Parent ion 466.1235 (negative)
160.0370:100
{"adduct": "[M+HCOO]-", "formula": "C20H18F3N3O4", "precursor_ion": "C21H19F3N3O6-", "rdbe": "12", "smiles": "c1c(NC(=O)NCC2CC(=O)N(c3ccc4c(c3)OCO4)C2)cccc1C(F)(F)F", "instrument": "Orbitrap ID-X", "collision_energy": "NCE 60"}
